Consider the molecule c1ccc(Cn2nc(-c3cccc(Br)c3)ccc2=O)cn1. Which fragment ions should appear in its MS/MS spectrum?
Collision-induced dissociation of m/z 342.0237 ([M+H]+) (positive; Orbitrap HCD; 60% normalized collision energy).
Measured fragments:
93.0572 100
92.0494 85
65.0385 19
79.0415 15
235.9709 13
129.0573 12
80.0129 11
207.9759 10
